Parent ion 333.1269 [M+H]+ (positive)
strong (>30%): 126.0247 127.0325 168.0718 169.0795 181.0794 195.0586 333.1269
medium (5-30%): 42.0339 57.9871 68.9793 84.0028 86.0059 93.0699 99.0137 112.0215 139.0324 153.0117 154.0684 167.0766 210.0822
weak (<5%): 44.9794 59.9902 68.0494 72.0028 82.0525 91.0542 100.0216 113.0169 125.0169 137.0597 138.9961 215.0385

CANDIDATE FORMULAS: C15H14F2N6O (-0.3 ppm), C17H20N2O3S (+0.5 ppm), C12H23F3N2OS2 (-2.3 ppm), C9H24N4O5S2 (+2.4 ppm); 37 CHNOPSFCl formulas within 5 ppm
FORMULA: C17H20N2O3S
SMILES: COc1ccc(OCC(=O)Nc2nc3c(s2)CC(C)CC3)cc1
INSTRUMENT: Orbitrap ID-X, MSn scans merged into one pseudo-MS2
COLLISION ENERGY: merged NCE 20/40/45/60
